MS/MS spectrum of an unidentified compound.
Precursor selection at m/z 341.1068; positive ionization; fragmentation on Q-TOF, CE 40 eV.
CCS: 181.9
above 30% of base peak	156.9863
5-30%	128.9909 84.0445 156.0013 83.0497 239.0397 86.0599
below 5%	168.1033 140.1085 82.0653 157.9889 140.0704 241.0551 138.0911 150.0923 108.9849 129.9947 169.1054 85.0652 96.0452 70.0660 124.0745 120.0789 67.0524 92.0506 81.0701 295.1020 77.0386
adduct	[M+H]+
precursor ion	C16H19ClFN2O3+
fragments	156.9863 C7H3ClFO+; 156.0013 C7H4ClFN+; 128.9909 C6H3ClF+; 84.0445 C4H6NO+; 83.0497 C5H7O+
formula	C16H18ClFN2O3
rdbe	8
smiles	C1COCCC1N1CCC(NC(=O)c2cc(F)cc(Cl)c2)C1=O
